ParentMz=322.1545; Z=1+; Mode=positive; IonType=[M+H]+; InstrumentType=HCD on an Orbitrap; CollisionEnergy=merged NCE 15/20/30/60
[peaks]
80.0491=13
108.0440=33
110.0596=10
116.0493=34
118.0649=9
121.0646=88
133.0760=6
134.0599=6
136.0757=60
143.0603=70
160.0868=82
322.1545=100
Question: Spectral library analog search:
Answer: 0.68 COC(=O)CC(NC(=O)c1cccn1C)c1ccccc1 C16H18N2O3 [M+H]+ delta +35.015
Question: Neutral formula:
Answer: C19H19N3O2
Question: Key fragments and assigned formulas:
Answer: 160.0868 C9H10N3+, 143.0603 C9H7N2+, 121.0646 C8H9O+
Question: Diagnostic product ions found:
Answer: 121.0646 = methoxybenzyl
Question: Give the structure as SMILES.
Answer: COc1ccc(CCC(=O)NN=Cc2c[nH]c3ccccc23)cc1
